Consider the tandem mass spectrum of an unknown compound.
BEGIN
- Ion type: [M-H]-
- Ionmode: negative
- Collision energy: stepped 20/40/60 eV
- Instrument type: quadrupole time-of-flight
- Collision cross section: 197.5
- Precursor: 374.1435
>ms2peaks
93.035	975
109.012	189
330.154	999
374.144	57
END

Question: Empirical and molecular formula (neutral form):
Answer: C20H25NO4S
Question: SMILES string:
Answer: c1(C)sc(C(=O)O)cc1CN1CC(COc2ccccc2)OC(C)(C)C1
